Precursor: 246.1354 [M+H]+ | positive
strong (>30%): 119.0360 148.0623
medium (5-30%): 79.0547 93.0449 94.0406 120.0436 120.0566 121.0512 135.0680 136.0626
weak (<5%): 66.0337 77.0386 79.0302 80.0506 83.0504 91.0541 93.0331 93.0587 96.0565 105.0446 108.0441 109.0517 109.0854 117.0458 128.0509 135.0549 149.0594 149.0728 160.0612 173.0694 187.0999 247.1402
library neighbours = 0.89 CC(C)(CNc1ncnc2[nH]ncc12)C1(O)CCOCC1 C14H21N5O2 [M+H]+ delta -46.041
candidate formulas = C12H15N5O (+1.9 ppm), C12H23NS2 (+3.8 ppm), C11H20ClN3O (-5.6 ppm); 8 CHNOPSFCl formulas within 10 ppm
formula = C12H15N5O
fragments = 148.0623 C6H6N5+; 136.0626 C5H6N5+; 121.0512 C5H5N4+; 119.0360 C5H3N4+; 91.0541 C7H7+; 80.0506 C5H6N+; 79.0547 C6H7+; 66.0337 C4H4N+
rdbe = 8
smiles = c1nc(N2CCC3(CCOC3)C2)c2cn[nH]c2n1
instrument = Bruker timsTOF Pro 2
collision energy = 60 eV
ccs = 155.7
